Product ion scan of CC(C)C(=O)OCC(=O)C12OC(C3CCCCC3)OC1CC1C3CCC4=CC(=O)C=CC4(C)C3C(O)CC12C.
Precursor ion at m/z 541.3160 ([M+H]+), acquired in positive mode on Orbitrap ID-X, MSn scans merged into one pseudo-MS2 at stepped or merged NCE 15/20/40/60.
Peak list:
523.3051(0.65) <C32H43O6+>|393.2041(0.21) <C25H29O4+>|323.1639(0.77) <C21H23O3+>|307.1687(0.17) <C21H23O2+>|305.1532(0.56) <C21H21O2+>|
295.1691(0.34) <C20H23O2+>|277.1587(0.25) <C20H21O+>|263.1422(0.21) <C19H19O+>|227.1427(0.19) <C16H19O+>|225.1274(0.18) <C16H17O+>|
211.1116(0.20) <C15H15O+>|178.0777(0.22)|176.0619(0.19)|173.0959(0.50) <C12H13O+>|171.0804(0.45) <C12H11O+>|
147.0800(1.00) <C10H11O+>|121.0644(0.57) <C8H9O+>|95.0852(0.30) <C7H11+>|83.0851(0.62) <C6H11+>|55.0540(0.19) <C4H7+>
